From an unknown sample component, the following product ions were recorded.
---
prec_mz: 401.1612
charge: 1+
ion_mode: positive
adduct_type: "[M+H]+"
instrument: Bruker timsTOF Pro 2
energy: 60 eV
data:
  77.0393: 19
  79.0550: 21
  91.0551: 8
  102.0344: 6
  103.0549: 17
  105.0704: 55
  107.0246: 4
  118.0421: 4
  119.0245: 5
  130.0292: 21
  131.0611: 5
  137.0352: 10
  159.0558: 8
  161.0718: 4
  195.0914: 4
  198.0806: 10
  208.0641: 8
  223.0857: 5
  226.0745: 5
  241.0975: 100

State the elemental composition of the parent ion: C23H21N4O3+. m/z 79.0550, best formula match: C6H7+. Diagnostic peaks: 77.0393 = phenyl. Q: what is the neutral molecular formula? C23H20N4O3. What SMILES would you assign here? Cc1ccc(Oc2ccc(NC(=O)c3nn(C)c(=O)c4ccccc34)cn2)cc1C.
